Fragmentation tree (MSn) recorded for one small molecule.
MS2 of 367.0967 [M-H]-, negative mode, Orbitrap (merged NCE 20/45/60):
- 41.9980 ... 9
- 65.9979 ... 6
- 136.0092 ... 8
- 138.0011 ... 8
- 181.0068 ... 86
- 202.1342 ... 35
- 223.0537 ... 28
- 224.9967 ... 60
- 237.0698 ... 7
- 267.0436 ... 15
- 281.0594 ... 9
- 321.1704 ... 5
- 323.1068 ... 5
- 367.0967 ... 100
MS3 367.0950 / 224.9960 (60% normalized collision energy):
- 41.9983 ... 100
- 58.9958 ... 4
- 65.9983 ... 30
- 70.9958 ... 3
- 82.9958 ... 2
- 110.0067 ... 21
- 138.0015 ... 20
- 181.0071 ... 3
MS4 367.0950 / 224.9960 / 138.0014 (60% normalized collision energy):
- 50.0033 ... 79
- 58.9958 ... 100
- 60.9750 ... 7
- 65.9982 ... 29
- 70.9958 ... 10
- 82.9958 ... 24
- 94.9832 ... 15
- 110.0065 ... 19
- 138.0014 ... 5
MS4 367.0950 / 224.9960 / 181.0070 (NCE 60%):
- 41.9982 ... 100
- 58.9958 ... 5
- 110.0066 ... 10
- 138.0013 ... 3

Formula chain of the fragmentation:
C16H19N2O6S-, minus C8H14O2 gives C8H5N2O4S-, minus CO2 gives C7H5N2O2S-
Formula: C16H20N2O6S
Smiles: Cc1c(C(=O)O)sc2[nH]c(=O)n(C(C)(C)C(=O)OC(C)(C)C)c(=O)c12
